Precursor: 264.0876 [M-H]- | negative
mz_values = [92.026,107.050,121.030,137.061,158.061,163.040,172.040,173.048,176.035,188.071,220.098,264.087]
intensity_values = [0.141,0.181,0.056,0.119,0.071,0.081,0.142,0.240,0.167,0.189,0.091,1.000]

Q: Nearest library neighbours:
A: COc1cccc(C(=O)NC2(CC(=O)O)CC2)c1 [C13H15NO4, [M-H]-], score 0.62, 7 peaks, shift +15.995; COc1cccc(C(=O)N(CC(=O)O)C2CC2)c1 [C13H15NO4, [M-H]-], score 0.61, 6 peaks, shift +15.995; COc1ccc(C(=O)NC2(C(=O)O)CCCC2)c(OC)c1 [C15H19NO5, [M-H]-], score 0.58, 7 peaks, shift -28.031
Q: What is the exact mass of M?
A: 265.0950
Q: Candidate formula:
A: C13H15NO5
Q: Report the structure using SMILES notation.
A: COc1ccc(C(=O)NC2(C(=O)O)CC2)c(OC)c1
Q: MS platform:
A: Bruker timsTOF Pro 2
Q: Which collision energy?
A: stepped 20/40/60 eV
Q: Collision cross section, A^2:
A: 176.7
